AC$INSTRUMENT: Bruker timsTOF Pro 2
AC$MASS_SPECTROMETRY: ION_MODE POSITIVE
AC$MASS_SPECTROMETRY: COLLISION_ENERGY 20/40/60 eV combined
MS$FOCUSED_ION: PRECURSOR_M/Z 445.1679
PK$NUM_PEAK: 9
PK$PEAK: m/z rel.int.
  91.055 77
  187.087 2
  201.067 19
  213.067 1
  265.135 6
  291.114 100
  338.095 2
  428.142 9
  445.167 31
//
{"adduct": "[M+H]+", "neutral_mass": "444.1598", "precursor_ion": "C25H22FN4O3+", "fragments": "428.142 C25H19FN3O3+", "formula": "C25H21FN4O3", "groups": "amide, methoxy, benzene ring, pyrazole, aryl fluoride", "smiles": "COc1cccc(-c2nn(Cc3ccccc3)cc2C(=O)Nc2ccc(F)c(C(N)=O)c2)c1"}
